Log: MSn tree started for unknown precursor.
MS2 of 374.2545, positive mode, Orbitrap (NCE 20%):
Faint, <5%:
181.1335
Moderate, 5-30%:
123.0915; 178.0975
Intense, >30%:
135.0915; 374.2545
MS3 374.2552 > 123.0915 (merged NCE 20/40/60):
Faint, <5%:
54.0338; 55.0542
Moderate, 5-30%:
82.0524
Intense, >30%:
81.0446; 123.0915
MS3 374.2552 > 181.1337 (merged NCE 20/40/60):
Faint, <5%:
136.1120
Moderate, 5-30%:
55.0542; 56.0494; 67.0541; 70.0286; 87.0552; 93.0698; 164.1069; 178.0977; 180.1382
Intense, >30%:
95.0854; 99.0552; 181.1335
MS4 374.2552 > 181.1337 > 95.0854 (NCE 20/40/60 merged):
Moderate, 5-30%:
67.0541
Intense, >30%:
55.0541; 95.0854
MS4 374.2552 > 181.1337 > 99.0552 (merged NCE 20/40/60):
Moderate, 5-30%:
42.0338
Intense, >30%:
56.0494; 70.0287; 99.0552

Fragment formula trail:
C20H32N5O2+ -(C13H21N3O2)-> C7H11N2+
C20H32N5O2+ -(C10H15N3O)-> C10H17N2O+ -(C3H6N2O)-> C7H11+
C20H32N5O2+ -(C10H15N3O)-> C10H17N2O+ -(C6H10)-> C4H7N2O+
So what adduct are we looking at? [M+H]+. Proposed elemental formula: C20H31N5O2. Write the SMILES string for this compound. CC(=O)N1CCN(C(=O)NCc2cnc3n2CCCC3)CC12CCCCC2.
